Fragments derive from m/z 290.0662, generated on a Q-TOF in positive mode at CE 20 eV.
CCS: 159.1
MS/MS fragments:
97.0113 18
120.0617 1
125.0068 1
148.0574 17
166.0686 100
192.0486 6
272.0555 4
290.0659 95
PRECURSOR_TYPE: [M+H]+. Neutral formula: C12H13F2NO3S. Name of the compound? rac-(3R,4R)-4-(difluoromethyl)-1-[2-(thiophen-2-yl)acetyl]pyrrolidine-3-carboxylic acid. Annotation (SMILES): O=C(O)C1CN(C(=O)Cc2cccs2)CC1C(F)F.
